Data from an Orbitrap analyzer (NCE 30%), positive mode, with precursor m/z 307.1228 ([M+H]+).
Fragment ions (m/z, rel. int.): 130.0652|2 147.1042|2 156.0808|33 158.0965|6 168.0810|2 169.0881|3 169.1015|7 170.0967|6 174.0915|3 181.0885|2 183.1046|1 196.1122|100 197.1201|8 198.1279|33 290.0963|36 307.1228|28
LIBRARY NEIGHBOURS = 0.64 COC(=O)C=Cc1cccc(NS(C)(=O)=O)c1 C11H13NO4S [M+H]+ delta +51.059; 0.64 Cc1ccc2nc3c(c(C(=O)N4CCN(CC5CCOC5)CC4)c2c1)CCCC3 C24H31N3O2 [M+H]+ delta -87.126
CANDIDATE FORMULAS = C14H18N4O2S (+1.6 ppm), C11H19FN4O3S (-2.2 ppm), C11H22ClF3N2S (+3.6 ppm); 20 CHNOPSFCl formulas within 5 ppm
FORMULA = C14H18N4O2S
FRAGMENTS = 290.0963 C14H16N3O2S+
SMILES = NS(=O)(=O)CCc1cn(-c2cccc3c2CCCC3)nn1
